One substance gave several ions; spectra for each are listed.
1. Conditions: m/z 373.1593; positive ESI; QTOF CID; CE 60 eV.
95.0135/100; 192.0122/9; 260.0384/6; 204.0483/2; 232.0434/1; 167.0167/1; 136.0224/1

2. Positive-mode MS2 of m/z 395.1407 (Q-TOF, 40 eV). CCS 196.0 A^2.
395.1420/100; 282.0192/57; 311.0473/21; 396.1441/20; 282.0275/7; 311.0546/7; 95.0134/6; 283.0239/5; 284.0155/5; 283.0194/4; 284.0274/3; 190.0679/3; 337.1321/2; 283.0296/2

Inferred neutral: 372.1520 from 373.1593 as [M+H]+, 372.1515 from 395.1407 as [M+Na]+
Formula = C20H24N2O3S
Fragments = from the [M+H]+ precursor, 260.0384 C13H10NO3S+, 192.0122 C9H6NO2S+, 95.0135 C5H3O2+
Smiles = CC1(C)CN(C(=O)c2c(NC(=O)c3ccco3)sc3c2CCC3)C1(C)C
